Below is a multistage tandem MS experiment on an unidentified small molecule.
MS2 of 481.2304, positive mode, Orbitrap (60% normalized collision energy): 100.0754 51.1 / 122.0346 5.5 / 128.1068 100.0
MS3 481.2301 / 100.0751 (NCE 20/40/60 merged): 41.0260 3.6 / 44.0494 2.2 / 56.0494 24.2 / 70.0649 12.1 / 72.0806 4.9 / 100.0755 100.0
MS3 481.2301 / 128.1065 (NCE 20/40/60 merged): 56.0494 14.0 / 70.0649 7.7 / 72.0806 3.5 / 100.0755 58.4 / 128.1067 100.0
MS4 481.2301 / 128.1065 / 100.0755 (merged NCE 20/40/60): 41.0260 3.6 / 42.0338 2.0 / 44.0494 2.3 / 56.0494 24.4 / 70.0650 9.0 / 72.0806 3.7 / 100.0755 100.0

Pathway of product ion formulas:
C23H29N8O4+, minus C18H19N7O3 gives C5H10NO+
C23H29N8O4+, minus C16H15N7O3 gives C7H14NO+, minus C2H4 gives C5H10NO+
{"adduct": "[M+H]+", "formula": "C23H28N8O4", "class": "Diazanaphthalenes / Benzodiazines", "smiles": "COc1c(OCCCN2CCOCC2)ccc2c3n(c(=NC(=O)c4cnc(N)nc4)nc12)CCN3", "name": "Copanlisib"}
